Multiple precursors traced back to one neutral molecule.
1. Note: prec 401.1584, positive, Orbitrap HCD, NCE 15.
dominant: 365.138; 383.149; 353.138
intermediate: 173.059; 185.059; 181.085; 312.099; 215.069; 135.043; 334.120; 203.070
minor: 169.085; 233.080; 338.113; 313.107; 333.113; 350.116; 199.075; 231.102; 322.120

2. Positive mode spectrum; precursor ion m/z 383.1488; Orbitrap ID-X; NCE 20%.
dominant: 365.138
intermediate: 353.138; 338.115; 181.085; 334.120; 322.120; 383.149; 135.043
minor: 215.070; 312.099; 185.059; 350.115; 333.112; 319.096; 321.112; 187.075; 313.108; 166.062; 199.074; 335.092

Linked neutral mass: 418.1617 from 401.1584 as [M+H-H2O]+; 418.1627 from 383.1488 as [M+H-2H2O]+
Formula	C22H26O8
Fragments	from the [M+H-2H2O]+ precursor, 365.138 C22H21O5+, 353.138 C21H21O5+, 338.115 C20H18O5+, 334.120 C21H18O4+, 181.085 C10H13O3+
Smiles	COc1cc(C2c3cc4c(cc3C(O)C(CO)C2CO)OCO4)cc(OC)c1OC
Name	Picropodophyllol
